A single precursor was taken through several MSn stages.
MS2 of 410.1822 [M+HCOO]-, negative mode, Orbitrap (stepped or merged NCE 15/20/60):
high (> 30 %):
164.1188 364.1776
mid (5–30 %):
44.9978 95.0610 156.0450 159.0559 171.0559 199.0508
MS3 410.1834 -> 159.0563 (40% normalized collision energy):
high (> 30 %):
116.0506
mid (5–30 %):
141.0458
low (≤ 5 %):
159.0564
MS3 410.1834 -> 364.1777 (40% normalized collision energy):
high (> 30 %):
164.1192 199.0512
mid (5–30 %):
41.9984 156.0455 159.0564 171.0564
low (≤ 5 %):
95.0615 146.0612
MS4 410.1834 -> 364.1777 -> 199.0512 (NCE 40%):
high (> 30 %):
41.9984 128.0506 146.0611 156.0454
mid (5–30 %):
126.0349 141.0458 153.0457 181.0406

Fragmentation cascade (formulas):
C21H24N5O4- -(C12H17N3O3)-> C9H7N2O-
C21H24N5O4- -(CH2O2)-> C20H22N5O2- -(C9H15N3)-> C11H7N2O2-
{"formula": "C20H23N5O2", "smiles": "Cc1cc(C2CCCN(C(=O)Cn3cc(C(N)=O)c4ccccc43)C2)n[nH]1"}
